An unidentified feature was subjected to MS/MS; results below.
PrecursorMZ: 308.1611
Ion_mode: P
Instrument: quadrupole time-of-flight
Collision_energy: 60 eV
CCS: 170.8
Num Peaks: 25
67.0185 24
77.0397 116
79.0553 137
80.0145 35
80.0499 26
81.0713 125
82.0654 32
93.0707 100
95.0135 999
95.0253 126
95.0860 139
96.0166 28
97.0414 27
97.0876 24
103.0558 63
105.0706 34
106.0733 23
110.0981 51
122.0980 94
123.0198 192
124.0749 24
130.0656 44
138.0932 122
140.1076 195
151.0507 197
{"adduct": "[M+H]+", "formula": "C15H21N3O4", "rdbe": "7", "groups": "carboxylic acid; amide; piperidine", "smiles": "CCn1nc(C(=O)N2CCCCC2CCC(=O)O)ccc1=O"}
